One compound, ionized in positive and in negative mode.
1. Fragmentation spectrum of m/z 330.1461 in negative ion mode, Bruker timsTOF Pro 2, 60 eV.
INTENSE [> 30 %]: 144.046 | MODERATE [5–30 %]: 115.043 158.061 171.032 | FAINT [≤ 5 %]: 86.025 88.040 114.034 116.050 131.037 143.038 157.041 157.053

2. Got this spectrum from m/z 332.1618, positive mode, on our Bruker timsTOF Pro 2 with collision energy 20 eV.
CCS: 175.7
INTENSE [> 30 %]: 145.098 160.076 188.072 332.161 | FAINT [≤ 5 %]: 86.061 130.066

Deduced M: 331.1534 from 330.1461 as [M-H]-; 331.1545 from 332.1618 as [M+H]+.
formula: C17H21N3O4
fragments: from the [M+H]+ precursor, 188.072 C11H10NO2+; 160.076 C10H10NO+; 145.098 C6H13N2O2+
smiles: CNC(=O)C1CN(C(=O)Cc2c[nH]c3cccc(OC)c23)CCO1
